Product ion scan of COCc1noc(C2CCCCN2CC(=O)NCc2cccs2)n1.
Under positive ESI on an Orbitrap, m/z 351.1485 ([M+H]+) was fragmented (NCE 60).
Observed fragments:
strong (>30%): 97.010 96.080
medium (5-30%): 237.106
weak (<5%): 139.086 98.096
